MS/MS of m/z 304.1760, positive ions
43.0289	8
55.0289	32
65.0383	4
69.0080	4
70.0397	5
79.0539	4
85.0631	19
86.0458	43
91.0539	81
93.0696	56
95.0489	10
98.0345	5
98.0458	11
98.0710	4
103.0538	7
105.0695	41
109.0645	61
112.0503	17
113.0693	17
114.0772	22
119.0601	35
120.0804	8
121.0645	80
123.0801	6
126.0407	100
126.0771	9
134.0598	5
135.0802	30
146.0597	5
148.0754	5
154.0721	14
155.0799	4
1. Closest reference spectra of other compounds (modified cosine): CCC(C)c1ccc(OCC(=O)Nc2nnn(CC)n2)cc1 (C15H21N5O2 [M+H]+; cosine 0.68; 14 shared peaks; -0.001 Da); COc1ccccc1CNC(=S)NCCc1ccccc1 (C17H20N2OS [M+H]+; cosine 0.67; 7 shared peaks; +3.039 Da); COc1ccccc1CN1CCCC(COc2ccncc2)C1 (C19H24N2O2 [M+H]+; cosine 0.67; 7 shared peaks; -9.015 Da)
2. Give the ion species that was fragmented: [M+H]+
3. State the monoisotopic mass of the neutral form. 303.1695
4. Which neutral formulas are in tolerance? C10H22ClN9 (+0.2 ppm), C10H21F4N5O (+1.7 ppm), C15H21N5O2 (-2.6 ppm), C7H23ClFN9O (-3.6 ppm); 7 CHNOPSFCl formulas within 5 ppm
5. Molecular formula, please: C15H21N5O2
6. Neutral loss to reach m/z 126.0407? C12H18O
7. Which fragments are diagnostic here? 91.0539 = benzyl/tropylium
8. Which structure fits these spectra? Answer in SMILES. CCn1nnc(NC(=O)COc2cc(C)ccc2C(C)C)n1
9. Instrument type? Orbitrap ID-X
10. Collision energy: 60% (normalized)
